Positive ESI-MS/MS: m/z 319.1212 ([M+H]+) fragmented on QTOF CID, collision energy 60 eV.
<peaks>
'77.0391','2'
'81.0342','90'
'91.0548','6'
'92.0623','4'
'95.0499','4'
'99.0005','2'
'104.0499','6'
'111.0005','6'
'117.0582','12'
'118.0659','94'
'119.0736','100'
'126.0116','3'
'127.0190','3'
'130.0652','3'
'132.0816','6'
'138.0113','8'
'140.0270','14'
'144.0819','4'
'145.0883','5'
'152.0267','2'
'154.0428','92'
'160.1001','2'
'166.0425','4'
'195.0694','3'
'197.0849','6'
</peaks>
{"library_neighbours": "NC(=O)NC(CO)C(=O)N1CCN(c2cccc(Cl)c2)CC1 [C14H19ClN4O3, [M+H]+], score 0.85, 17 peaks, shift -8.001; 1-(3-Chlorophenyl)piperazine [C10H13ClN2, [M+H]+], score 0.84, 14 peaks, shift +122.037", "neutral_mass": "318.1135", "candidate_formulas": "C17H19ClN2O2 (+1.3 ppm), C11H19F4N2O2P (+6.0 ppm), C10H24ClFN4S2 (+7.6 ppm), C14H23ClN2O2S (-9.3 ppm); 60 CHNOPSFCl formulas within 10 ppm", "formula": "C17H19ClN2O2", "smiles": "C1CN(C(=O)CCc2ccco2)CCN1c1ccc(Cl)cc1"}
